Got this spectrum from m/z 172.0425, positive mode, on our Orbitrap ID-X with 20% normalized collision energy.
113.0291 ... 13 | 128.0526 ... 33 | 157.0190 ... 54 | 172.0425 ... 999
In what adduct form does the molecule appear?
[M+H]+
Which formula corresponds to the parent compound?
C7H9NO2S
Peak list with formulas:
157.0190 C6H7NO2S+, 128.0526 C6H10NS+
Rings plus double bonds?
4
Which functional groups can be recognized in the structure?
carboxylic acid, thiazole
Structure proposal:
CC(C)c1ncc(C(=O)O)s1
